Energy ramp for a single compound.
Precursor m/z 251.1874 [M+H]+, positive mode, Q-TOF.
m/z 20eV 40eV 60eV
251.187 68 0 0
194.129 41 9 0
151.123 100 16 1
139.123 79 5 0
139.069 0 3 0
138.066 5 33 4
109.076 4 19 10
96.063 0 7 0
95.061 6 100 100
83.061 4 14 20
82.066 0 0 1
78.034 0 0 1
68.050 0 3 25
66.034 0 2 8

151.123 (C9H15N2+) is most intense at low collision energy but is overtaken by 95.061 (C5H7N2+) at high collision energy.
fragments	194.129 C10H16N3O+; 151.123 C9H15N2+; 139.123 C8H15N2+; 138.066 C6H8N3O+; 109.076 C6H9N2+; 95.061 C5H7N2+; 83.061 C4H7N2+; 68.050 C4H6N+
formula	C13H22N4O
smiles	c1c(CNC(=O)NC2CC2)c(C)nn1CCCC
